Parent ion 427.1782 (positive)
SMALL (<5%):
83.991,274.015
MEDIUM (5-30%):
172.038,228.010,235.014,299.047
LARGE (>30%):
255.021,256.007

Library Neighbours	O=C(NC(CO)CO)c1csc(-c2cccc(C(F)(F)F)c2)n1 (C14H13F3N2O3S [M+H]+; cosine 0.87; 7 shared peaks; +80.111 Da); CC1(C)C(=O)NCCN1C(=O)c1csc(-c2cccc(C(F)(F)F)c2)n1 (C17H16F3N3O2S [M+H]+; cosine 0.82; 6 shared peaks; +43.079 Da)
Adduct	[M+H]+
Formula	C20H25F3N4OS
Precursor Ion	C20H26F3N4OS+
Fragments	299.047 C13H10F3N2OS+; 255.021 C11H6F3N2S+; 228.010 C10H5F3NS+
Smiles	CN1CCN(CCNC(=O)c2csc(-c3cccc(C(F)(F)F)c3)n2)CC1(C)C
Instrument	Bruker timsTOF Pro 2
Collision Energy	60 eV
Ccs	206.7
